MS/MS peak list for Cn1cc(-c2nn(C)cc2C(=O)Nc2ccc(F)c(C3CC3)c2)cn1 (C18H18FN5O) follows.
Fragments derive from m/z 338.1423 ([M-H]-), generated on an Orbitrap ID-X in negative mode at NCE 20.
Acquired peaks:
106.0405 (7) C5H4N3-
150.0718 (38) C9H9FN-
187.0618 (17) C9H7N4O-
278.1390 (10) C16H16N5-
338.1419 (100) C18H17FN5O-
